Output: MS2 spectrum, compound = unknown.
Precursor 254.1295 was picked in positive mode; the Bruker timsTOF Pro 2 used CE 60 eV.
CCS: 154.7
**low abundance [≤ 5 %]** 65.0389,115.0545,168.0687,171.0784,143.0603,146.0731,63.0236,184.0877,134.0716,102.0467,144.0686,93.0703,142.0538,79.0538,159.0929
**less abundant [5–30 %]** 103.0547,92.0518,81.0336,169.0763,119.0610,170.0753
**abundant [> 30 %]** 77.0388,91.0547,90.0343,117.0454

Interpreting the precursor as [M+H]+ gives M = 254.1295 - 1.0073, i.e. 253.1222 Da.
Taking C15H15N3O from the 11 candidates at 10 ppm (+2.8 ppm error, RDBE 10).
MS2 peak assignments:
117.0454 C7H5N2+, loss of C8H11NO
103.0547 C8H7+, loss of C7H9N3O
91.0547 C7H7+, loss of C8H9N3O
90.0343 C6H4N+, loss of C9H12N2O
77.0388 C6H5+, loss of C9H11N3O
Annotation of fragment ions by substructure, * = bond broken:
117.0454 *c1nc(C)ccc1C#N
90.0343 *c1ccc(C)nc1*
Match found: C15H15N3O / Cc1ccc(C#N)c(N2CCCC2c2ccco2)n1
